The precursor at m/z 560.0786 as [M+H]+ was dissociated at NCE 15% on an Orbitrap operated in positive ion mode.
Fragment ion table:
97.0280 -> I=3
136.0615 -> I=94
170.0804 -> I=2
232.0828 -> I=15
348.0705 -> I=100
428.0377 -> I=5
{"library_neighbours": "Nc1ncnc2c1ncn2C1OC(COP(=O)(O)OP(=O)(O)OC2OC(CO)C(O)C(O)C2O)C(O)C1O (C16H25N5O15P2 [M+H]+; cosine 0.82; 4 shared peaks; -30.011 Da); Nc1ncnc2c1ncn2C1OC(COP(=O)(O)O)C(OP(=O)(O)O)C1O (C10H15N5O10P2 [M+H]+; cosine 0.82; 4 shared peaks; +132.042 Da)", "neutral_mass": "559.0717", "formula": "C15H23N5O14P2", "np_class": "Carbohydrates; Nucleosides; Purine nucleos(t)ides", "smiles": "Nc1ncnc2c1ncn2C1OC(COP(=O)(O)OP(=O)(O)OCC(O)C(O)C(O)C=O)C(O)C1O", "name": "Adenosine 5'-diphosphoribose"}
